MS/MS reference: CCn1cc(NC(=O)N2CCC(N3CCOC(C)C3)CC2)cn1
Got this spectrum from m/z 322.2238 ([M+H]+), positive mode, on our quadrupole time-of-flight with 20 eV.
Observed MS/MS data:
abundant, over 30% at m/z 211.1451 [C11H19N2O2+], 322.2240 [C16H28N5O2+].
less abundant, 5 to 30% at m/z 84.0814 [C5H10N+], 138.0671 [C6H8N3O+], 140.1080 [C8H14NO+], 183.1142 [C9H15N2O2+], 185.1659 [C10H21N2O+], 221.1406 [C11H17N4O+].
Collision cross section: 175.9
